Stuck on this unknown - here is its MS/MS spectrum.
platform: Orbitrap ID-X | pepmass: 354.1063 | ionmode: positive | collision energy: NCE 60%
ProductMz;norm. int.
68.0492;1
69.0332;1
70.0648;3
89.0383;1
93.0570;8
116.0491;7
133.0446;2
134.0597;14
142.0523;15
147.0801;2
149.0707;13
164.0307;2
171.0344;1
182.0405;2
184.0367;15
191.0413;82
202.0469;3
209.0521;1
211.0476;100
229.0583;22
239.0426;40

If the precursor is [M+H]+, then M = 354.1063 - 1.0073 = 353.0990 Da.
Taking C16H14F3N3O3 from the 48 candidates at 5 ppm (+0.8 ppm error, RDBE 10).
Product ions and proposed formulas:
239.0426 C11H6F3N2O+, loss of C5H9NO2
211.0476 C10H6F3N2+, loss of C6H9NO3
191.0413 C10H5F2N2+, loss of C6H10FNO3
142.0523 C9H6N2+, loss of C7H9F3NO3
134.0597 C8H8NO+, loss of C8H7F3N2O2
116.0491 C8H6N+, loss of C8H9F3N2O3
93.0570 C6H7N+, loss of C10H8F3N2O3
Fragments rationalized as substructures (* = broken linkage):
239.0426 *C(=O)c1cccc(-n2ccc(C(F)(F)F)n2)c1
211.0476 *c1cccc(-n2ccc(C(F)(F)F)n2)c1
142.0523 *c1cccc(-n2ccc(*)n2)c1
It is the C16H14F3N3O3 compound drawn as O=C(O)C1CCN(C(=O)c2cccc(-n3ccc(C(F)(F)F)n3)c2)C1.
